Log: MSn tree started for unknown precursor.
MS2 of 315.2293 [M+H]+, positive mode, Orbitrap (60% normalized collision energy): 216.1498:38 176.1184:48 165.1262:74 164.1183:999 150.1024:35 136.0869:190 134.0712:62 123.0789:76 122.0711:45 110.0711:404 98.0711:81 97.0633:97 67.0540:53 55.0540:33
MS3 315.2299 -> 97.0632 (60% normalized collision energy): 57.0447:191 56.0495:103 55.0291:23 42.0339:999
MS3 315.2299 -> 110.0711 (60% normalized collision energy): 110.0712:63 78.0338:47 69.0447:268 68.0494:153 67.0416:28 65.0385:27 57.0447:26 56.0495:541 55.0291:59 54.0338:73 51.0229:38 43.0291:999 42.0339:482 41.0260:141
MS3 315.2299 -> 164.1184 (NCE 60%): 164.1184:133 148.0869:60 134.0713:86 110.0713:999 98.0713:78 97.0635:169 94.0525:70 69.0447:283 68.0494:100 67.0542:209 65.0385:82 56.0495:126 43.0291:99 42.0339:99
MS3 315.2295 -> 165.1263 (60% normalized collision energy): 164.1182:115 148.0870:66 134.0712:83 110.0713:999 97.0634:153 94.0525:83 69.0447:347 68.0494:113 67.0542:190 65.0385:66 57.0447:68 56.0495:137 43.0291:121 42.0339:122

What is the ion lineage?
C17H27N6+ -(C13H20N3)-> C4H7N3+
C17H27N6+ -(C12H19N3)-> C5H8N3+
C17H27N6+ -(C8H13N3)-> C9H14N3+
C17H27N6+ -(C8H12N3)-> C9H15N3+
FORMULA	C17H26N6
SMILES	CC(C)Cc1cc(N2CCC(Cc3nncn3C)CC2)ncn1
